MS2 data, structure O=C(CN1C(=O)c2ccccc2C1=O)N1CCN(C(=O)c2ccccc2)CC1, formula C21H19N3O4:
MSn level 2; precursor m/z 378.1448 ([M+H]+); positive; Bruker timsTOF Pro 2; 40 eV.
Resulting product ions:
strong, 30-100%: [105.0338 [C7H5O+]]
medium, 5-30%: [77.0386 [C6H5+]	160.0396 [C9H6NO2+]]
